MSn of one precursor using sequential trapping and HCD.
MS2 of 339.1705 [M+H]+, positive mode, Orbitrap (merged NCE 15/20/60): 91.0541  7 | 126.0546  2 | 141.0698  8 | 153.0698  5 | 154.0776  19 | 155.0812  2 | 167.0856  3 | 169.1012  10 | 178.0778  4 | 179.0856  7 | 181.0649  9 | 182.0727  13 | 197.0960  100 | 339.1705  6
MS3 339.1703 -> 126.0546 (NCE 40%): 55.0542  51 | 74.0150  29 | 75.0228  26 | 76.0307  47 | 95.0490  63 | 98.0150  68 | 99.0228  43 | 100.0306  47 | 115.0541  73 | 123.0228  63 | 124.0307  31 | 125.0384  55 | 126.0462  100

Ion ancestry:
C20H23N2O3+ -(C14H15NO)-> C6H8NO2+
Formula: C20H22N2O3
Smiles: Cc1ccc(Oc2ccccc2CNC(=O)C2CCNC(=O)C2)cc1
